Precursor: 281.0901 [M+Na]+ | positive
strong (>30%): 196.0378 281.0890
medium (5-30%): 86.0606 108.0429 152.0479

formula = C14H14N2O3
smiles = O=C(OCCCC(N)=O)c1nccc2ccccc12
instrument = Bruker timsTOF Pro 2
collision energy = 20/40/60 eV combined
ccs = 160.5
